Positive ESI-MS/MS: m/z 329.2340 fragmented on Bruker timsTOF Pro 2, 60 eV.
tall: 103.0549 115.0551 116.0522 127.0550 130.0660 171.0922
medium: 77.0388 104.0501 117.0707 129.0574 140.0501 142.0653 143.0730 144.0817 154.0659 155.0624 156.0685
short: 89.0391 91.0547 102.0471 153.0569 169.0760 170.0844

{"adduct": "[M+H]+", "candidate_formulas": "C19H28N4O (+1.3 ppm), C17H33N2O2P (-3.8 ppm), C14H28F4N4 (+5.2 ppm), C16H32N4OS (-9.0 ppm); 14 CHNOPSFCl formulas within 10 ppm", "formula": "C19H28N4O", "smiles": "CCC(CO)N1CCN(Cc2cn(C)nc2-c2ccccc2)CC1"}
